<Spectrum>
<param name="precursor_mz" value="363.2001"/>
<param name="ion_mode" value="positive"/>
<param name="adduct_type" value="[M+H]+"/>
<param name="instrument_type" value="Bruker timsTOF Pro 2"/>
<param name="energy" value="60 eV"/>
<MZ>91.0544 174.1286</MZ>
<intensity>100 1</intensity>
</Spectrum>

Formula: C19H24F2N4O
Are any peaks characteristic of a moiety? 91.0544 = benzyl/tropylium
Structure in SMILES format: CN(C(=O)c1ccnn1CC(F)F)C1CCN(Cc2ccccc2)CC1
